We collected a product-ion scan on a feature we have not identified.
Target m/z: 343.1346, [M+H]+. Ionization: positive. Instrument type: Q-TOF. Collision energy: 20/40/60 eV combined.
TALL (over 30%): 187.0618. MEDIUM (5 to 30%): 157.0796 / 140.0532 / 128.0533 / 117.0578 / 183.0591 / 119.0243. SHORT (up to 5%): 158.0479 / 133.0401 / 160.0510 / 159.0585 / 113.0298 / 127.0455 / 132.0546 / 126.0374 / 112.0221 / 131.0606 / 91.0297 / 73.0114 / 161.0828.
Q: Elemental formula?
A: C16H18N6OS
Q: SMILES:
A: Cc1csc(C(C)CNC(=O)Nc2ccc(-n3cccn3)nc2)n1
